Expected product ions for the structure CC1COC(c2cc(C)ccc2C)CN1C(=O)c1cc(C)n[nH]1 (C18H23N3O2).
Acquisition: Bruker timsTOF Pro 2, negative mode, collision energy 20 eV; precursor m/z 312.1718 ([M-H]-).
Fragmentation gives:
81.0460 / 15; 100.0399 / 4; 121.0774 / 3; 125.0356 / 100; 147.0816 / 36; 164.0830 / 14; 178.0993 / 4; 254.1304 / 5; 312.1725 / 80
